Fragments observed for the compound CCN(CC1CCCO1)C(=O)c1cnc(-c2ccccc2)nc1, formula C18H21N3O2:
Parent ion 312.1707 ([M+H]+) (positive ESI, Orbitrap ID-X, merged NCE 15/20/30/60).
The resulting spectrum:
53.002[5] C3HO+
54.034[6] C3H4N+
55.018[4] C3H3O+
71.049[3] C4H7O+
82.028[3] C4H4NO+
100.039[5]
104.049[6] C7H6N+
112.112[3] C7H14N+
128.049[17]
139.087[10]
155.060[28] C10H7N2+
183.055[31] C11H7N2O+
201.066[3] C11H9N2O2+
228.113[3] C13H14N3O+
283.145[7] C17H19N2O2+
312.171[100] C18H22N3O2+
